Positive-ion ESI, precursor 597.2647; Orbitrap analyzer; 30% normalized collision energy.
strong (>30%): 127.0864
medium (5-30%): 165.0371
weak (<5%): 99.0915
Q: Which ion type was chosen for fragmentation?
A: [M+H]+
Q: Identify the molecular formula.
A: C33H36N6O3S
Q: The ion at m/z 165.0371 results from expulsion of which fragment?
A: C24H28N6O2
Q: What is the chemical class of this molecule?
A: Benzene and substituted derivatives / Anilides
Q: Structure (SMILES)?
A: Cc1c(NC(=O)c2cc3c(s2)CCCC3)cccc1-c1cn(C)c(=O)c(Nc2ccc(C3C(=O)N(C)CCN3C)cc2)n1
